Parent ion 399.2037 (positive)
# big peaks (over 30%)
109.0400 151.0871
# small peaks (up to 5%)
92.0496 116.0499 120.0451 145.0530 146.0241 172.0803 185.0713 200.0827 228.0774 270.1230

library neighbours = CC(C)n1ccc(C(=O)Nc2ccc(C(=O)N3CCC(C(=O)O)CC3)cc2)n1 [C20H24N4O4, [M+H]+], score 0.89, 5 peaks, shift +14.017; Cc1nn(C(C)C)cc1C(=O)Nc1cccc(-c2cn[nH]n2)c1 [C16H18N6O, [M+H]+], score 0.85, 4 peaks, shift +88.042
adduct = [M+H]+
candidate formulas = C15H32Cl2N6O2 (+0.1 ppm), C21H26N4O4 (+2.6 ppm), C19H28F2N4OS (+3.1 ppm), C13H28ClF5N6 (-5.0 ppm), C16H26F4N4O3 (+5.8 ppm); 89 CHNOPSFCl formulas within 10 ppm
formula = C21H26N4O4
precursor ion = C21H27N4O4+
fragments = 185.0713 C11H9N2O+, 151.0871 C8H11N2O+, 120.0451 C7H6NO+, 109.0400 C5H5N2O+
rdbe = 11
groups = carboxylic acid, amide, benzene ring, piperidine, pyrazole
smiles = Cc1nn(C(C)C)cc1C(=O)Nc1cccc(C(=O)N2CCCCC2C(=O)O)c1
instrument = Bruker timsTOF Pro 2
collision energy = 60 eV
ccs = 199.4
